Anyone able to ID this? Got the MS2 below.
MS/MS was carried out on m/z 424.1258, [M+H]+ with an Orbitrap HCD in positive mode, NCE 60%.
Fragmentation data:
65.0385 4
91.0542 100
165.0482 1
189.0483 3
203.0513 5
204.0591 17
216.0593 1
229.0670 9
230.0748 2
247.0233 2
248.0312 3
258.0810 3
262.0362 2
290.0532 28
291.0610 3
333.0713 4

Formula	C21H21N5OS2
Smiles	CC(=O)CSc1nnc(-c2sc3nc(C)cc(C)c3c2N)n1Cc1ccccc1
Name	1-{[5-(3-amino-4,6-dimethylthieno[2,3-b]pyridin-2-yl)-4-benzyl-4H-1,2,4-triazol-3-yl]sulfanyl}acetone
